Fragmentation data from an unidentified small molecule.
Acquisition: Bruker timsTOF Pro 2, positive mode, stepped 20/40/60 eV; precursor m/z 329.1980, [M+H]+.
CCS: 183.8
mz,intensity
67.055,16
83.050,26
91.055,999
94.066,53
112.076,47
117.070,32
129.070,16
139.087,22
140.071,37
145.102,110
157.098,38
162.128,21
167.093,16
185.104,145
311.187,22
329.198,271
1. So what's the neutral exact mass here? 328.1899
2. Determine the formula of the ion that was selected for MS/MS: C18H25N4O2+
3. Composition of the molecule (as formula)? C18H24N4O2
4. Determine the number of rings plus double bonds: 9
5. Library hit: N-(1-cyclopropyl-2-phenylethyl)-2-[4-(2-hydroxypropyl)-1H-1,2,3-triazol-1-yl]acetamide
6. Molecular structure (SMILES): C1CC1C(Cc1ccccc1)NC(=O)Cn1cc(CC(C)O)nn1
